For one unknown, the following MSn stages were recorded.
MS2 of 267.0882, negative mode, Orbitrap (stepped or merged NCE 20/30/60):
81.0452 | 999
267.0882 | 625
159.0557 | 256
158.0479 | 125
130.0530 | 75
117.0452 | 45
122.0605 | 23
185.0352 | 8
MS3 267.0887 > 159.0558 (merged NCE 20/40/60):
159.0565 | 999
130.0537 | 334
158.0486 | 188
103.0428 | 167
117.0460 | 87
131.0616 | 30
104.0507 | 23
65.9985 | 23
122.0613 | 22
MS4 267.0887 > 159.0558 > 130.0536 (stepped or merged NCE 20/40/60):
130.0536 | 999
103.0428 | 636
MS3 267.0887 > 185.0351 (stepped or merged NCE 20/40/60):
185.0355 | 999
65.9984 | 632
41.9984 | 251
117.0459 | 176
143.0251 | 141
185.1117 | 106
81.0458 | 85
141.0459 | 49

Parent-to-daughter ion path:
C14H11N4O2- -(C5H4N2O)-> C9H7N2O- -(CHO)-> C8H6N2-
C14H11N4O2- -(C4H6N2)-> C10H5N2O2-
- State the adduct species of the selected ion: [M-H]-
- Top-ranked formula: C14H12N4O2
- Assigned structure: c1(C)[nH]ncc1C(=O)Nc1cccc(-c2cnco2)c1
